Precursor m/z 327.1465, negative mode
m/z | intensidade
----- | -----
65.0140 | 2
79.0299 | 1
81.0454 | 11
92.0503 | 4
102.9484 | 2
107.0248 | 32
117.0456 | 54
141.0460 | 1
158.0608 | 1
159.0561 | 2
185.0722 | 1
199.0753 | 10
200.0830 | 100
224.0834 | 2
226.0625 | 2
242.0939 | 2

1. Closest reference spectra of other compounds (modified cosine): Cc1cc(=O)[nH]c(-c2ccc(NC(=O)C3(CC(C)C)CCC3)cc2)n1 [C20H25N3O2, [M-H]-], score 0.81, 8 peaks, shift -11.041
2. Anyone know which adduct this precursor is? [M-H]-
3. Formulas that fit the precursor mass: C16H28Cl2F2 (+0.5 ppm), C17H20N4O3 (+0.7 ppm), C14H29FO3S2 (-1.3 ppm), C17H28O2S2 (+2.1 ppm), C13H24F3N2O2P (+3.1 ppm); 23 CHNOPSFCl formulas within 5 ppm
4. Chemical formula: C17H20N4O3
5. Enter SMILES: Cc1cc(=O)nc(-c2ccc(NC(=O)CC3COCCN3)cc2)[nH]1
6. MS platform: Orbitrap ID-X
7. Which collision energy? NCE 60%
